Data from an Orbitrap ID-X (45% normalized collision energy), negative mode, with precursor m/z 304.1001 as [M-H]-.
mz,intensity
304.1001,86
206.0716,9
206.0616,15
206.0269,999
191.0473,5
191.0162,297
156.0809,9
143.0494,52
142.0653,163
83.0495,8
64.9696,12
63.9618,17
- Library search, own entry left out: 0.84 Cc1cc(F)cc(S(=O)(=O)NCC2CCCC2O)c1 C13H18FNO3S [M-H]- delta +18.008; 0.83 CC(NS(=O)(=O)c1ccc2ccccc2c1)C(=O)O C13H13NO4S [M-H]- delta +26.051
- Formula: C16H19NO3S
- Peak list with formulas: 206.0269 C10H8NO2S-, 191.0162 C10H7O2S-
- Which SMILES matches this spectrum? O=S(=O)(NCC1(O)CCCC1)c1ccc2ccccc2c1
